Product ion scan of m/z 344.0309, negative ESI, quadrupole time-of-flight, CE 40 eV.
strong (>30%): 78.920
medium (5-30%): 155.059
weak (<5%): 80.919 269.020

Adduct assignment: [M-H]-
What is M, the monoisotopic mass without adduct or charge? 345.0376
Top-ranked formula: C14H17BrFNO3
Peak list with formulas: 155.059 C7H9NO3-; 78.920 Br-
Elucidated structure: CCC(C)C(NC(=O)c1ccc(F)cc1Br)C(=O)OC
